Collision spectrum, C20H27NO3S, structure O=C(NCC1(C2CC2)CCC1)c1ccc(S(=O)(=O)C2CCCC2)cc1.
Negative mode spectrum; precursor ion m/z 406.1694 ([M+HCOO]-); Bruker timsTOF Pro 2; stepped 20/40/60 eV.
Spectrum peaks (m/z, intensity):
# short
133.0325 [C5H9O2S-]
# medium
139.9941 [C6H4O2S-]
# tall
209.0643 [C11H13O2S-]; 360.1633 [C20H26NO3S-]
